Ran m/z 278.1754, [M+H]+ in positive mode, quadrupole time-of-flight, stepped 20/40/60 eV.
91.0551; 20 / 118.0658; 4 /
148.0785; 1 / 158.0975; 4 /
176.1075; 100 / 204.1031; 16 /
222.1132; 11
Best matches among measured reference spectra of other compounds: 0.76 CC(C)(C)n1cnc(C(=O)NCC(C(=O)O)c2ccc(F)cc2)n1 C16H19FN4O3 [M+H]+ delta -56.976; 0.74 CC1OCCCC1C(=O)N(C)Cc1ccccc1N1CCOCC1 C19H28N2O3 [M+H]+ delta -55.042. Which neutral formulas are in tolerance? C16H23NO3 (+1.2 ppm), C9H23N7OS (-1.3 ppm), C10H24N5O2P (+4.9 ppm); 8 CHNOPSFCl formulas within 10 ppm. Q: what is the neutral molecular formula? C16H23NO3. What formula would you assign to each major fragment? 222.1132 C12H16NO3+, 204.1031 C12H14NO2+, 176.1075 C11H14NO+, 158.0975 C11H12N+, 118.0658 C8H8N+, 91.0551 C7H7+. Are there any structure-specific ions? 91.0551 = benzyl/tropylium. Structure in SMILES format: CC(C)(C)OC(C(=O)N1CCC(O)C1)c1ccccc1. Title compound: 2-(tert-butoxy)-1-[(3S)-3-hydroxypyrrolidin-1-yl]-2-phenylethan-1-one.
